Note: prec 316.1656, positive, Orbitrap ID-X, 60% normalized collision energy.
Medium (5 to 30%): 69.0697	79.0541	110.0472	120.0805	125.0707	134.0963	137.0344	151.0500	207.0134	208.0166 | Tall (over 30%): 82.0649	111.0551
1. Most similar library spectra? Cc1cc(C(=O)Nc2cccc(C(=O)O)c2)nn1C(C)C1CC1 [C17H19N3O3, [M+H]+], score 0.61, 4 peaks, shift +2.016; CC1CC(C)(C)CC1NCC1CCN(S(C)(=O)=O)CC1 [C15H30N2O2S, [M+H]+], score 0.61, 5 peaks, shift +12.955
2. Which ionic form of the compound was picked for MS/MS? [M+H]+
3. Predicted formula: C17H21N3O3
4. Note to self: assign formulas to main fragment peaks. 151.0500 C7H7N2O2+; 134.0963 C9H12N+; 111.0551 C5H7N2O+; 82.0649 C5H8N+; 79.0541 C6H7+
5. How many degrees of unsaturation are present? 9
6. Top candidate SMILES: COc1ncccc1NC(=O)CC1(n2cccc2)CCOCC1
7. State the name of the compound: EiM08-38832
